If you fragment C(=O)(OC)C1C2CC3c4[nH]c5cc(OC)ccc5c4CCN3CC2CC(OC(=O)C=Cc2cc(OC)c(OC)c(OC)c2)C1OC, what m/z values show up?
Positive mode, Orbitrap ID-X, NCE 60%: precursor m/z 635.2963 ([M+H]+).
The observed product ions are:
{147.044, 19}  {159.068, 24}  {162.068, 26}  {163.039, 21}  {174.092, 100}  {175.039, 18}  {178.063, 31}  {190.063, 92}  {191.034, 22}  {193.086, 56}  {206.058, 29}  {221.081, 66}
